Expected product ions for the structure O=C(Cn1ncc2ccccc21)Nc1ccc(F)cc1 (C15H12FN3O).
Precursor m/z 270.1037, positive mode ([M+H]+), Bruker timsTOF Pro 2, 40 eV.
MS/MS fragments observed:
strong (>30%): 131.0607 103.0546
medium (5-30%): 104.0505 77.0392
weak (<5%): 119.0606
Collision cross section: 161.5
